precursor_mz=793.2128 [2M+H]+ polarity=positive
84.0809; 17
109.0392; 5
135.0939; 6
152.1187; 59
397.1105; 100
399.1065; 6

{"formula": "C17H21ClN4O3S", "smiles": "c1cc(CNC(=O)N2CCCCC2c2ncc[nH]2)cc(Cl)c1S(C)(=O)=O", "instrument": "Bruker timsTOF Pro 2", "collision_energy": "stepped 20/40/60 eV", "ccs": "252.3"}
